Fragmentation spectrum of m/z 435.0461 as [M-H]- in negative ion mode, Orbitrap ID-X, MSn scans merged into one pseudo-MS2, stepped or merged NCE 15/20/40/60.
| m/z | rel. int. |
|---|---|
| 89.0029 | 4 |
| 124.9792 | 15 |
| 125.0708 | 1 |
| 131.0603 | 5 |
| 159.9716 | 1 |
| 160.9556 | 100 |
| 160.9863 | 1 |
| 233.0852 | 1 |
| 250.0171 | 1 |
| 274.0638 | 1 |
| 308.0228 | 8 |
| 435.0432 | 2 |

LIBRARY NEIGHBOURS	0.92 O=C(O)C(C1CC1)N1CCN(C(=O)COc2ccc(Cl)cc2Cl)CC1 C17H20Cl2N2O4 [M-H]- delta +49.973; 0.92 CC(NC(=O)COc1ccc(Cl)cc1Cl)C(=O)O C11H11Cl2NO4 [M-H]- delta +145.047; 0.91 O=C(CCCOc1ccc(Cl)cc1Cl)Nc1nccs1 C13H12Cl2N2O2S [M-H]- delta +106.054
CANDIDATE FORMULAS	C19H18Cl2N4O2S (+1.4 ppm), C11H16ClF3N6O5S (-2.2 ppm), C17H14ClFN6O3S (+3.0 ppm), C14H18ClN4O8P (-3.9 ppm); 181 CHNOPSFCl formulas within 5 ppm
FORMULA	C19H18Cl2N4O2S
SMILES	CSc1nnc(CNC(=O)COc2ccc(Cl)cc2Cl)n1-c1cccc(C)c1
